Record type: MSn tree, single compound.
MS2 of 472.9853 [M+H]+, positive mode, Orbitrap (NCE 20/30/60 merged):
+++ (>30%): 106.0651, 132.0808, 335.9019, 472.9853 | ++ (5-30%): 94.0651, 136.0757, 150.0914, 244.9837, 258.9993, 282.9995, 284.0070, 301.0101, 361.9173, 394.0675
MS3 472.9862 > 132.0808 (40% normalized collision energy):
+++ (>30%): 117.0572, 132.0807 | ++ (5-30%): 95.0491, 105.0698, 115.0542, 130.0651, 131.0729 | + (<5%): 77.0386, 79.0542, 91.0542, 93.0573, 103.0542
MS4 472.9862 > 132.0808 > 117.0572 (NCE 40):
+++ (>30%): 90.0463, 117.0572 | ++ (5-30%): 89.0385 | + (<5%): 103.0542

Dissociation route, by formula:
C21H19Br2N2O+ -(C12H9Br2NO)-> C9H10N+ -(CH3)-> C8H7N+
- Suggest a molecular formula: C21H18Br2N2O
- Compound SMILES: OC(CNc1ccccc1)Cn1c2ccc(Br)cc2c2cc(Br)ccc21
- Annotated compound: P7C3
